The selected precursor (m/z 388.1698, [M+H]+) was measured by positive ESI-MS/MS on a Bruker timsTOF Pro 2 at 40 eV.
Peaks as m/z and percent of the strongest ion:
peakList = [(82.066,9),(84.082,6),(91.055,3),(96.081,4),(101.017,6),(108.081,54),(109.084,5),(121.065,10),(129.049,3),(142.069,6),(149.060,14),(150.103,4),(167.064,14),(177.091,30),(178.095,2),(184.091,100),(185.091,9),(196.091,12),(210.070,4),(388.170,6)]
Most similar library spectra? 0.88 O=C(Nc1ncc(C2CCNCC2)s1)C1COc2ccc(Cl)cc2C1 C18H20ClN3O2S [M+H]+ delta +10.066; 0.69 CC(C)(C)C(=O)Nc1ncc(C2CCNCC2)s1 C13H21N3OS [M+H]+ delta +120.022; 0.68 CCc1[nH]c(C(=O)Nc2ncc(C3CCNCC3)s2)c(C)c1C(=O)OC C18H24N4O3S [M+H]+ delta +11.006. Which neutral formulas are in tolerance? C20H25N3O3S (+2.2 ppm), C19H27ClFNO4 (+3.3 ppm), C12H21F4N7O3 (-4.3 ppm), C13H25F3N5O3P (-5.6 ppm); 93 CHNOPSFCl formulas within 10 ppm. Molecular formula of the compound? C20H25N3O3S. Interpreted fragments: 184.091 C8H14N3S+; 177.091 C11H13O2+; 167.064 C8H11N2S+. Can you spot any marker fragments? 91.055 = benzyl/tropylium; 84.082 = tetrahydropyridinium (piperidine type). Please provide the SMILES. C1CC(c2cnc(NC(=O)C3COc4ccc(OCC)cc4C3)s2)CCN1.
